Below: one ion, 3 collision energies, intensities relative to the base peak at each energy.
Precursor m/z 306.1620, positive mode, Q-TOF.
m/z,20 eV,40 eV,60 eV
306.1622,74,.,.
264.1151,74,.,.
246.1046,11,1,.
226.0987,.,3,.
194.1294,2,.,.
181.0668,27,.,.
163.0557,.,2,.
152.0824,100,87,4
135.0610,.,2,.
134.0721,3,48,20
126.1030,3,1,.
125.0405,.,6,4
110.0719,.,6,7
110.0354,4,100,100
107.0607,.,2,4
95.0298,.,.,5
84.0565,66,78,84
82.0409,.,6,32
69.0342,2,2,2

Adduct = [M+H]+
Formula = C16H20FN3O2
Smiles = CC(C#N)CNC(=O)C(c1cccc(F)c1)N1CCOCC1
